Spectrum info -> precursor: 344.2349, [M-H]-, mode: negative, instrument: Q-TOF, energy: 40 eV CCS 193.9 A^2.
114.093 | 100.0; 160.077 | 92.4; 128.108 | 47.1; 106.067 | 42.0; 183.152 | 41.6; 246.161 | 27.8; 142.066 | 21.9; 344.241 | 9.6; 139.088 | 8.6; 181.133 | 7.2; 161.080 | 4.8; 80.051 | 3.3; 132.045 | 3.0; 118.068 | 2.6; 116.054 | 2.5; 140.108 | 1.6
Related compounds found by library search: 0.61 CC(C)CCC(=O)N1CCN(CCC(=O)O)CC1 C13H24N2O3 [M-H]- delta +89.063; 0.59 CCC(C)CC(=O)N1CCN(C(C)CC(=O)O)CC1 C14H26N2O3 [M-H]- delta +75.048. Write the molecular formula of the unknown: C20H31N3O2. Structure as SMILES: C(CC(C)C)C(=O)N1CCN(CCC(=O)Nc2ccccc2C)CC1.
